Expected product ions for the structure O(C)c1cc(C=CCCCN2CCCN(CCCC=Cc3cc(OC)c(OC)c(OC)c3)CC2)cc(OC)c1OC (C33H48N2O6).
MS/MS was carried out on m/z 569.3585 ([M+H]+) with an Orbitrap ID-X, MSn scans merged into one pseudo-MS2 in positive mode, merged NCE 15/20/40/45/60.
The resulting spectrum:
m/z 89.039 0.35 / 90.046 0.29 / 103.054 0.16 / 105.070 0.15 / 118.041 0.29 / 129.034 0.20 / 133.065 1.00 / 148.052 0.29 / 161.060 0.75 / 176.083 0.61 / 181.086 0.19 / 207.102 0.16.
